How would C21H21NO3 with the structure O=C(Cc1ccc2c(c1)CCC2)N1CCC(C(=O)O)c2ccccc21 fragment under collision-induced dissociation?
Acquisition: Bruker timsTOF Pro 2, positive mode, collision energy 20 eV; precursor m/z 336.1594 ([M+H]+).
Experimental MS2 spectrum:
MZ <- c(178.0871, 131.0861, 336.1601, 132.0817, 290.1548)
rel <- c(100, 56, 41, 38, 6)
Collision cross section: 181.1
